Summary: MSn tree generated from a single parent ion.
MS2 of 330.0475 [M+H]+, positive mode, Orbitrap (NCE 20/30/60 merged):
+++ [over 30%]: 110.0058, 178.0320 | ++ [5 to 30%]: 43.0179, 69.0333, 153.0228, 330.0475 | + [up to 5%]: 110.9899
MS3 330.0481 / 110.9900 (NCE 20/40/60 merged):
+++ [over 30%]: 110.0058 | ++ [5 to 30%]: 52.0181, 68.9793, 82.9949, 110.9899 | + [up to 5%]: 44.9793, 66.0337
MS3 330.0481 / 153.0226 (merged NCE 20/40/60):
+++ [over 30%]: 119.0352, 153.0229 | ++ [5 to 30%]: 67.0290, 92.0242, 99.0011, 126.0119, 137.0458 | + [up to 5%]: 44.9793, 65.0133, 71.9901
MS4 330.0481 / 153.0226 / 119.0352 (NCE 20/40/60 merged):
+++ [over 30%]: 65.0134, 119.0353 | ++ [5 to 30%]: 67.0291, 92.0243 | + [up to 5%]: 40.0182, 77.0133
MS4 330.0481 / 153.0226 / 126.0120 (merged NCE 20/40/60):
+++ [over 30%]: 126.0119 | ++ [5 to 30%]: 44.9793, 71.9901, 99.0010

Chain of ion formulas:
C14H12N5OS2+, minus C9H9N5S gives C5H3OS+
C14H12N5OS2+, minus C9H7NOS gives C5H5N4S+, minus H2S gives C5H3N4+
C14H12N5OS2+, minus C9H7NOS gives C5H5N4S+, minus CHN gives C4H4N3S+
1. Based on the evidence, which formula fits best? C14H11N5OS2
2. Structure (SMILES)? Cc1oc(-c2cccs2)nc1CSc1ncnc2nc[nH]c12
